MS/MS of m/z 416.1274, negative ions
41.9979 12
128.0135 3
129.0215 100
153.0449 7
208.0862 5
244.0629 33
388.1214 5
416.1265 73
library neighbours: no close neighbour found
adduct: [M-H]-
formula: C23H20ClN5O
smiles: Cc1nn(Cc2cccc(C(=O)NN=Cc3cccc4cccnc34)c2)c(C)c1Cl
instrument: Orbitrap ID-X
collision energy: stepped or merged NCE 20/45/60
